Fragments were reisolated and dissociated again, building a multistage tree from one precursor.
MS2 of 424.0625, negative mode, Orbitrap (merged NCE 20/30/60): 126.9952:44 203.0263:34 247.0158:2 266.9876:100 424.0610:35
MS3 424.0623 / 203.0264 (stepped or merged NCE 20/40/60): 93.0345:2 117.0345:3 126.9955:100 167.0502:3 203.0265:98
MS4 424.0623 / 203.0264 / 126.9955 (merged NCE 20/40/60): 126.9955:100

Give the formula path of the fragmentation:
C19H19ClNO6S-, minus C7H11NO5S gives C12H8ClO-, minus C6H4 gives C6H4ClO-
{"adduct": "[M-H]-", "formula": "C19H20ClNO6S", "class": "Diphenylethers", "smiles": "O=C(NO)C1(CS(=O)(=O)c2ccc(Oc3ccc(Cl)cc3)cc2)CCOCC1"}
